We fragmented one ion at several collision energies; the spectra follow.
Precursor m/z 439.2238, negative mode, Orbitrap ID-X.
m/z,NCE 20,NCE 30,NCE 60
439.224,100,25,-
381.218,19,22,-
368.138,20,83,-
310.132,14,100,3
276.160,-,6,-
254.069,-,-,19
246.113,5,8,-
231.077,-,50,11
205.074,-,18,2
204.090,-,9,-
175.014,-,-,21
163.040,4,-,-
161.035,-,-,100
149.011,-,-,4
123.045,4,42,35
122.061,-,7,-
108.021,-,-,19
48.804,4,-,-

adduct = [M-H]-
fragments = 381.218 C23H29N2O3-, 368.138 C20H20N2O5-, 310.132 C18H18N2O3-, 254.069 C14H10N2O3-, 231.077 C12H11N2O3-, 123.045 C7H7O2-, 108.021 C6H4O2-
formula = C25H32N2O5
smiles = COc1cccc(OCC(=O)Nc2ccc3c(c2)N(CCC(C)C)C(=O)C(C)(C)CO3)c1
